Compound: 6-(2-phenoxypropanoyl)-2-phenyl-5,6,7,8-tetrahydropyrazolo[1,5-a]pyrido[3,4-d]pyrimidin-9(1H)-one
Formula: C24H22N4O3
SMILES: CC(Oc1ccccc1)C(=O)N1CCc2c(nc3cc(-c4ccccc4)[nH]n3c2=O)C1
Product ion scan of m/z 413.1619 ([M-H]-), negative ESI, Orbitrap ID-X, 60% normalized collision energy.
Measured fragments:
208.077 61
235.088 54
261.079 86
263.094 999
319.120 49
